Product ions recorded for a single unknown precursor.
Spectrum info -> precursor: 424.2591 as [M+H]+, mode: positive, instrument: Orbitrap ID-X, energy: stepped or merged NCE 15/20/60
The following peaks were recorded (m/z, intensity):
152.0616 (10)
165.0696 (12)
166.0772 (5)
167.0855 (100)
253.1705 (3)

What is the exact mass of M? 423.2522
Q: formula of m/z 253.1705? C17H21N2+
Best-fit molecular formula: C25H33N3O3
Propose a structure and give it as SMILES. CCC(C)C(NC(=O)N1CCN(C(c2ccccc2)c2ccccc2)CC1)C(=O)OC
